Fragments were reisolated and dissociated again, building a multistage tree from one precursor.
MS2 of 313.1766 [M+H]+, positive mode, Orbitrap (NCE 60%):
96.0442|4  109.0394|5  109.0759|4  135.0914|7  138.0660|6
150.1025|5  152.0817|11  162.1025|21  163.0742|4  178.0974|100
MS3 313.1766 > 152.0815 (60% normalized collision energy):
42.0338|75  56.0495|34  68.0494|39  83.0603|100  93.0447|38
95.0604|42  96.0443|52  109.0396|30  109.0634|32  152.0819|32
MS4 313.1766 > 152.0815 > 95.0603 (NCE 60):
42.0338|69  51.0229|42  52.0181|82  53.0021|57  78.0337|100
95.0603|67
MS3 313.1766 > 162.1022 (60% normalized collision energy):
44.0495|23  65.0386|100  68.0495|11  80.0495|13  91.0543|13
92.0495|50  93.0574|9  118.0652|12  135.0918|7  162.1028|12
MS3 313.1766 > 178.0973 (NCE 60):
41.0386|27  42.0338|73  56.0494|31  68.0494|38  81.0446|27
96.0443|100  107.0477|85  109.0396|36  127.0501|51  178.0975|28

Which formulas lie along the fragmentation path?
C16H21N6O+ -(C9H11N3)-> C7H10N3O+ -(C2H3NO)-> C5H7N2+
C16H21N6O+ -(C7H9N3O)-> C9H12N3+
C16H21N6O+ -(C7H9N3)-> C9H12N3O+
FORMULA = C16H20N6O
SMILES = c1cnc(N2CCN(c3cc(C4CC4)ncn3)CC2)nc1OC
